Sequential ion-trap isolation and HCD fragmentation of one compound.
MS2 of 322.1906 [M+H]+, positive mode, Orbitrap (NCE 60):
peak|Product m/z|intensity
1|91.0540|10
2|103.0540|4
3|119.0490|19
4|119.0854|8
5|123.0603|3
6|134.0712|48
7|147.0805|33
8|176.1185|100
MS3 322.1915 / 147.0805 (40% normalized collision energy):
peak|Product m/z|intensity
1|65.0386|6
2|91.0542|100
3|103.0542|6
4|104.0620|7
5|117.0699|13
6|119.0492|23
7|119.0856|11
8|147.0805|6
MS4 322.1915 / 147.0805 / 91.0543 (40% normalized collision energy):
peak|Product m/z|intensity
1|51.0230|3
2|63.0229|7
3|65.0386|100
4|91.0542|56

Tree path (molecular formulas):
C20H24N3O+, minus C10H13N3 gives C10H11O+, minus C3H4O gives C7H7+
Which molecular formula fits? C20H23N3O. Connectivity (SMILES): C=CCc1cccc(CNc2nc3ccccc3n2CCC)c1O.
